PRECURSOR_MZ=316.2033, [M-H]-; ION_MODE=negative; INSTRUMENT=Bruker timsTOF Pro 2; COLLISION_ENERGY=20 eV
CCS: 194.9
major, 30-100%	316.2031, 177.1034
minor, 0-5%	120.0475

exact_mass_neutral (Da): 317.2103. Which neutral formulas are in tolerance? C18H27N3O2 (+0.8 ppm), C13H28ClN7 (+3.5 ppm), C16H32NO3P (-4.4 ppm), C17H32ClNO2 (-5.0 ppm), C15H31N3O2S (-9.8 ppm); 12 CHNOPSFCl formulas within 10 ppm. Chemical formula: C18H27N3O2. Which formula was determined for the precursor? C18H26N3O2-. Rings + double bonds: 7. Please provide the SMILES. CC1(C)CCCC1NC(=O)N1CCN(c2cccc(O)c2)CC1.
